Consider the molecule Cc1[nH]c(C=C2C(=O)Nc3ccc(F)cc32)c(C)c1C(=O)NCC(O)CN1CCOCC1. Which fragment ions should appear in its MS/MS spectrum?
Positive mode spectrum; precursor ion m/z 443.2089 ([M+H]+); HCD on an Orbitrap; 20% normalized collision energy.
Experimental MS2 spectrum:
mz	161.129	187.108	283.089	443.210
Relative intensity	24	3	100	13
ion	C7H17N2O2+	C8H15N2O3+	C16H12FN2O2+	C23H28FN4O4+
